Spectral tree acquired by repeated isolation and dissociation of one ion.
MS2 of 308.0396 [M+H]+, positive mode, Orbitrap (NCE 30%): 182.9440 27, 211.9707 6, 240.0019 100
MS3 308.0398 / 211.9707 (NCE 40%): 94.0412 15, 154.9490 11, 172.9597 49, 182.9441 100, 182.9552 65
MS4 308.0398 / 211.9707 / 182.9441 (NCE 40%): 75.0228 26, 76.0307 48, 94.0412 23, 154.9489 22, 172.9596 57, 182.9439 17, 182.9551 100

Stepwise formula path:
C13H15BrN3O+, minus C5H8N2 gives C8H7BrNO+, minus CH3N gives C7H4BrO+
Question: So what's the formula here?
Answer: C13H14BrN3O
Question: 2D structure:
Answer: O=C(NCCCn1ccnc1)c1cccc(Br)c1
Question: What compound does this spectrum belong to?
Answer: 3-bromo-N-[3-(1H-imidazol-1-yl)propyl]benzamide
